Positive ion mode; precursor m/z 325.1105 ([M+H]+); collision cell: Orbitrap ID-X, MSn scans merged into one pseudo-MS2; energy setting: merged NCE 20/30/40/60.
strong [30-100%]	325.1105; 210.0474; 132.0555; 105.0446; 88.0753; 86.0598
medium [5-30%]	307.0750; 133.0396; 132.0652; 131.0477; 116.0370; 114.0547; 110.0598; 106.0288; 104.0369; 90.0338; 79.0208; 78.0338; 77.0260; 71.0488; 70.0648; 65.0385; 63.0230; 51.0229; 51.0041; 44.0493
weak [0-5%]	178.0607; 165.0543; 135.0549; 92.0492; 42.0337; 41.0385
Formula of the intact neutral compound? C14H14F2N4O3. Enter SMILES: FC(F)c1nc(-c2ccc(NC(=O)N3CCCCO3)cc2)no1.
